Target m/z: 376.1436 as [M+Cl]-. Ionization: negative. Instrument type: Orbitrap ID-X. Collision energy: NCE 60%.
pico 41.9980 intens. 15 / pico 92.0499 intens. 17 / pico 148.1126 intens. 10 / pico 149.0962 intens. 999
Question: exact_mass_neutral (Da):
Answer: 341.1739
Question: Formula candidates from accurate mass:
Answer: C10H25FN7O3P (+0.4 ppm), C19H23N3O3 (+0.8 ppm), C12H23N9OS (-1.3 ppm); 21 CHNOPSFCl formulas within 5 ppm
Question: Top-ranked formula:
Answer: C19H23N3O3
Question: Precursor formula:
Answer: C19H23ClN3O3-
Question: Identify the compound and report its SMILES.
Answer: Cc1ccc(C(C)C)c(OCC(=O)NNC(=O)Nc2ccccc2)c1
Question: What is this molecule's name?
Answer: 2-[(2-isopropyl-5-methylphenoxy)acetyl]-N-phenylhydrazinecarboxamide
